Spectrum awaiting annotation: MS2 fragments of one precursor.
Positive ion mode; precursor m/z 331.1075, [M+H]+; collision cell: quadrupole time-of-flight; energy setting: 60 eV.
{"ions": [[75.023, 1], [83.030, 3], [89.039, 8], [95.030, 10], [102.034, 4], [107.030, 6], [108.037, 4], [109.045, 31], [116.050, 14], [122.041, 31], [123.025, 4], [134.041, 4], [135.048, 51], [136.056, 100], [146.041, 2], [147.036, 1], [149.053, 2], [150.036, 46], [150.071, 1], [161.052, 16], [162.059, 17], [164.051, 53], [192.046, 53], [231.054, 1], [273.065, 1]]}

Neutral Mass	330.0991
Precursor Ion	C15H15F4N2O2+
Formula	C15H14F4N2O2
Rdbe	8
Groups	amide, lactam, benzene ring, trifluoromethyl, aryl fluoride
Smiles	C=CCN(CC(F)(F)F)C(=O)c1cc2c(cc1F)NC(=O)CC2
